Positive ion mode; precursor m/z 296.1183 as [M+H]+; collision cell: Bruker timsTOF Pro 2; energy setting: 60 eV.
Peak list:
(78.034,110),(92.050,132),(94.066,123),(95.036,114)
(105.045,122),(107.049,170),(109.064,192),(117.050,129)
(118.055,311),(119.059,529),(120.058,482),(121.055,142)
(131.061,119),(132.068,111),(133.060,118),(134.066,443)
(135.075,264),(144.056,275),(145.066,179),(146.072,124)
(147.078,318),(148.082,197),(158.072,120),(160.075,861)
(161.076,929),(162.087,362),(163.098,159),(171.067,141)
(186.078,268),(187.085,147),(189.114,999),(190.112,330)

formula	C12H17N5O2S
smiles	CCCc1cc(N2CC(S(C)(=O)=O)C2)n2ncnc2n1
